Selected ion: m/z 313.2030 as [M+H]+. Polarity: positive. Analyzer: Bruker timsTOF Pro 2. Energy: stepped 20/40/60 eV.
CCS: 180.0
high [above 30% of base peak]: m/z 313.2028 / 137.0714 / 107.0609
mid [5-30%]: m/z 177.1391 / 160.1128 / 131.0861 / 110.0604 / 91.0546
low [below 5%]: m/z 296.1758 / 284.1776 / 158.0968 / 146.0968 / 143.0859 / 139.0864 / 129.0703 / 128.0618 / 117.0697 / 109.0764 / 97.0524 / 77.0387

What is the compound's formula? C18H24N4O. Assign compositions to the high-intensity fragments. 177.1391 C11H17N2+; 137.0714 C7H9N2O+; 107.0609 C6H7N2+. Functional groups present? primary amine, tertiary amine, benzene ring, pyrrolidine, pyrazole. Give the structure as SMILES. NCC1CN(Cc2n[nH]c3c2COCC3)CC1c1ccccc1.
